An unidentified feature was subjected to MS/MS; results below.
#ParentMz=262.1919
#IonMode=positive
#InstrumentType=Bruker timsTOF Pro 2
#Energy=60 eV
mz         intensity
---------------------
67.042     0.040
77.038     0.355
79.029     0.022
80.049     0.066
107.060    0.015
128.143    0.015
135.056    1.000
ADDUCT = [M+H]+
NEUTRAL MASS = 261.1841
PRECURSOR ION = C15H24N3O+
FRAGMENTS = 135.056 C7H7N2O+, 80.049 C5H6N+, 77.038 C6H5+, 67.042 C4H5N+
FORMULA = C15H23N3O
RDBE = 6
GROUPS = amide; pyrazole
SMILES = CCC1CCCN(C(=O)c2n[nH]c3c2CCC3)CC1
NAME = 1-{1H,4H,5H,6H-cyclopenta[c]pyrazole-3-carbonyl}-4-ethylazepane
